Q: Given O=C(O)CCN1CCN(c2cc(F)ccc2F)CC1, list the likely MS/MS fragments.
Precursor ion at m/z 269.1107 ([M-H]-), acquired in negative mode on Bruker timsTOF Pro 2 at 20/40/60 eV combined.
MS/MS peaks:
Weak, ≤ 5 % at m/z 95.0305 [C6H4F-].
Medium, 5–30 % at m/z 93.0150 [C6H2F-], 113.0209 [C6H3F2-], 128.0316 [C6H4F2N-], 134.0412 [C8H5FN-], 142.0474 [C7H6F2N-], 154.0482 [C8H6F2N-], 177.0840.
Strong, > 30 % at m/z 197.0899 [C10H11F2N2-], 269.1118 [C13H15F2N2O2-].
CCS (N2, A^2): 169.2
